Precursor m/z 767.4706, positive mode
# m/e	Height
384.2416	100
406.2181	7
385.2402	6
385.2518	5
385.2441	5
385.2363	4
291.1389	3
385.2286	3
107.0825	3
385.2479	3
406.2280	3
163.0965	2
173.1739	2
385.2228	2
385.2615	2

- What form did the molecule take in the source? [2M+H]+
- Molecular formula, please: C21H29N5O2
- Structure, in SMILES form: c1(CC)cc(C(=O)NC2CCN(C(=O)c3ccc(CCN(C)C)cc3)C2)[nH]n1
- Instrument: Bruker timsTOF Pro 2
- CE: 20/40/60 eV combined
- CCS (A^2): 276.2
